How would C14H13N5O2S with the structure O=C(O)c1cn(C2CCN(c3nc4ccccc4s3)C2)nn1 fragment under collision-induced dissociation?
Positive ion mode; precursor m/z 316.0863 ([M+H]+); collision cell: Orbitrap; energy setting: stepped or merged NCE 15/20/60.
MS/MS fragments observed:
No.	Peak m/z	Height
1	109.0107	12
2	134.0060	8
3	136.0216	21
4	152.0165	6
5	163.0325	29
6	187.0326	7
7	203.0636	100
8	272.0967	54
